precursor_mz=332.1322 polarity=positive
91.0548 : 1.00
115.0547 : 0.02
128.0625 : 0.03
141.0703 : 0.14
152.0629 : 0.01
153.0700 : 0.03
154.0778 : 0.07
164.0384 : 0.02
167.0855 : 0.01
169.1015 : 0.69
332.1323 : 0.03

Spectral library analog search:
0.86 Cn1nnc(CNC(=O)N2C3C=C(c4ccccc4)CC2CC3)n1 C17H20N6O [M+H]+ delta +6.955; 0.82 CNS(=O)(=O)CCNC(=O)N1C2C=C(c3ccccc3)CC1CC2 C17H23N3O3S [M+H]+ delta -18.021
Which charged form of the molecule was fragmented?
[M+H]+
Monoisotopic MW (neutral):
331.1242
Empirical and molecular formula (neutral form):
C18H21NO3S
Ion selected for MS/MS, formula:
C18H22NO3S+
What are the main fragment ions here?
169.1015 C13H13+; 154.0778 C12H10+; 141.0703 C11H9+; 128.0625 C10H8+; 91.0548 C7H7+
What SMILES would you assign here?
c1cccc(C2=CC3CCC(C2)N3C(=O)CS(=O)(=O)C2CC2)c1
Which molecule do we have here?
2-(cyclopropanesulfonyl)-1-{3-phenyl-8-azabicyclo[3.2.1]oct-2-en-8-yl}ethan-1-one
MS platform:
Bruker timsTOF Pro 2
Energy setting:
stepped 20/40/60 eV
Collision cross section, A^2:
180.2
